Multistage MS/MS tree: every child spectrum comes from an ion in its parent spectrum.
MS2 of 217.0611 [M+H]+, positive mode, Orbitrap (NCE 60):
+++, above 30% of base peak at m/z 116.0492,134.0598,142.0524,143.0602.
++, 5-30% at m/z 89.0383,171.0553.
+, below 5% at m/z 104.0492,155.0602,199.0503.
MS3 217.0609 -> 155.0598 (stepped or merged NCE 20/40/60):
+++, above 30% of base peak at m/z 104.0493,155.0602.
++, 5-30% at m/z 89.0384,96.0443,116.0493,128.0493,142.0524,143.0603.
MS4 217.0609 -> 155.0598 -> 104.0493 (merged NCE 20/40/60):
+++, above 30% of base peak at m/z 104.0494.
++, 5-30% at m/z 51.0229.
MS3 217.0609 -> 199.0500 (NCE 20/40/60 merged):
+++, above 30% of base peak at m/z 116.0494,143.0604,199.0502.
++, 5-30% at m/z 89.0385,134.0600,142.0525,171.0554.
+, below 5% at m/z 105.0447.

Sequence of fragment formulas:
C11H9N2O3+ -(CH2O3)-> C10H7N2+ -(C3HN)-> C7H6N+
C11H9N2O3+ -(H2O)-> C11H7N2O2+
Formula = C11H8N2O3
Smiles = O=C(O)c1ccc(-c2cccnc2)[nH]c1=O
